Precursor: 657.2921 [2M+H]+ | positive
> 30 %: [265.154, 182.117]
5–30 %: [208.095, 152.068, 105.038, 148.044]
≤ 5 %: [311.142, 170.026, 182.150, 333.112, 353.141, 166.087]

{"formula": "C13H23F3N2O2S", "fragments": "265.154 C12H23F2N2S+, 208.095 C9H13F3NO+, 152.068 C6H9F3N+", "groups": "urea, piperidine, trifluoromethyl", "smiles": "CC(CS(C)=O)NC(=O)N1CCC(C(F)(F)F)C(C)(C)C1", "name": "N-(1-methanesulfinylpropan-2-yl)-3,3-dimethyl-4-(trifluoromethyl)piperidine-1-carboxamide", "instrument": "Bruker timsTOF Pro 2", "collision_energy": "60 eV", "ccs": "241.8"}
